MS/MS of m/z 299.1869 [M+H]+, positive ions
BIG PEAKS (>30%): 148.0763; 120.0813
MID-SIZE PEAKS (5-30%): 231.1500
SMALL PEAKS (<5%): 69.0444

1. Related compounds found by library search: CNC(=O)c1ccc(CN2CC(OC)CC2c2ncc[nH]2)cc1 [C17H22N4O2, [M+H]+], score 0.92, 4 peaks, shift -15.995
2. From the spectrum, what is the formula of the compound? C17H22N4O
3. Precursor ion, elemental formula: C17H23N4O+
4. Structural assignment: CNC(=O)c1ccc(CN2CCCCC2c2ncc[nH]2)cc1
5. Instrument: Bruker timsTOF Pro 2
6. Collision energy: 40 eV
7. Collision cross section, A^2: 172.9
